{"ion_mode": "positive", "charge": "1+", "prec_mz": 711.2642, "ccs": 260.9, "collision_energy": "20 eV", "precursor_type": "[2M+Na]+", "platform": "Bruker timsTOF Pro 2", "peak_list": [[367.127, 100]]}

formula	C18H20N2O5
fragments	367.127 C18H20N2NaO5+
